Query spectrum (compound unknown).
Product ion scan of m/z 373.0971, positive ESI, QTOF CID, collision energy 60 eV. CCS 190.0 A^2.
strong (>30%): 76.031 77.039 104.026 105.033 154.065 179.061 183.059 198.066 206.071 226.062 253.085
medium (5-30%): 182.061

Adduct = [M+H]+
Formula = C17H16N4O4S
Smiles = O=S(=O)(NC1CC1)c1cccc(C(=O)Nc2ccc3[nH]c(=O)[nH]c3c2)c1
